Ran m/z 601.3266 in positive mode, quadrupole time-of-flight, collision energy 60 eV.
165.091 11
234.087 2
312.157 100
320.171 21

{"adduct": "[2M+Na]+", "formula": "C17H23NO3", "fragments": "312.157 C17H23NNaO3+, 165.091 C10H13O2+", "groups": "amide; methoxy; benzene ring", "smiles": "COc1ccc(CCNC(=O)CC2C=CCC2)cc1OC", "name": "2-(cyclopent-2-en-1-yl)-N-[2-(3,4-dimethoxyphenyl)ethyl]acetamide"}
